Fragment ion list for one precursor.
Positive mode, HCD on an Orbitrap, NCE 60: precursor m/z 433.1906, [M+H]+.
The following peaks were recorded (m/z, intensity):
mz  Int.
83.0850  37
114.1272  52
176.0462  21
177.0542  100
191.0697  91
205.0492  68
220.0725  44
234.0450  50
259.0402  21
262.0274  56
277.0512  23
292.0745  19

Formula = C21H28N4O4S
Smiles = COc1ccc(C(c2sc3ncnn3c2O)N(C)C2CCCCC2)c(OC)c1OC
Name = 5-[[cyclohexyl(methyl)amino](2,3,4-trimethoxyphenyl)methyl][1,3]thiazolo[3,2-b][1,2,4]triazol-6-ol
